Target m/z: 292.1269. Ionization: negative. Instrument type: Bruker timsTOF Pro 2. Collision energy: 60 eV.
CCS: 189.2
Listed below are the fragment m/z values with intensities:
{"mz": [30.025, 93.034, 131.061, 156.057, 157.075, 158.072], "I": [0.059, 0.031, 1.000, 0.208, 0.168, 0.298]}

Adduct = [M-H]-
Formula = C15H17F2N3O
Smiles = c1cc(C)cc2c(NC3CCCC(F)(F)C3O)ncnc12
